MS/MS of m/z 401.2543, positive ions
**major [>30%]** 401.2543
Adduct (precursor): [M+H]+. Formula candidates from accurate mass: C22H32N4O3 (-1.0 ppm), C21H40Cl2F2 (-1.2 ppm), C16H33N8O2P (+1.5 ppm), C14H34ClFN8O2 (-1.8 ppm), C19H33FN4O4 (-3.9 ppm); 26 CHNOPSFCl formulas within 5 ppm. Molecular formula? C22H32N4O3. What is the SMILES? CN1CCN(CC#CCOC2CCN(C(=O)c3noc4c3CCCC4)CC2)CC1. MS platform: Orbitrap ID-X. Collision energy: NCE 20.
